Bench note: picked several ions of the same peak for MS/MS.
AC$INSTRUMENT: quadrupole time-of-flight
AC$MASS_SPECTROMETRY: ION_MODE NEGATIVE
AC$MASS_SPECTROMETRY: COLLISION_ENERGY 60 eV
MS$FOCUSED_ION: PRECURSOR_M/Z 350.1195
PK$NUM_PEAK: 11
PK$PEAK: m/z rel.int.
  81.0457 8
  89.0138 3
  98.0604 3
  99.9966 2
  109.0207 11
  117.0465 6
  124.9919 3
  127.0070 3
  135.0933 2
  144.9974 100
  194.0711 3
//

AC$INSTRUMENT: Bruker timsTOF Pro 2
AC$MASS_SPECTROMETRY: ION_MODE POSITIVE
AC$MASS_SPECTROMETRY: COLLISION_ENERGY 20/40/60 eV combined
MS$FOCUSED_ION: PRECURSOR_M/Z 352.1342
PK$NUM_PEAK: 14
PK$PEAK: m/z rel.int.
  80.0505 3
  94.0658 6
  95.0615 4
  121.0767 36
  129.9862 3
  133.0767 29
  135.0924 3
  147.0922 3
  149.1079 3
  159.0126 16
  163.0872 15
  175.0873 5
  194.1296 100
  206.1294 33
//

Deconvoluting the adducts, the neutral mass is 351.1268 from 350.1195 as [M-H]-, 351.1269 from 352.1342 as [M+H]+.
Composition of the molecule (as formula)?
C16H19ClFN5O
Which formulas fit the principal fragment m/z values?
from the [M+H]+ precursor, 206.1294 C11H16N3O+; 194.1296 C10H16N3O+; 175.0873 C10H11N2O+; 163.0872 C9H11N2O+; 159.0126 C6H5ClFN2+
Identify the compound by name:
(5R,6S)-5-{[(5-chloro-3-fluoropyridin-2-yl)amino]methyl}-1-methyl-6-(1-methyl-1H-pyrazol-4-yl)piperidin-2-one
Compound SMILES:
CN1C(=O)CCC(CNc2ncc(Cl)cc2F)C1c1cnn(C)c1
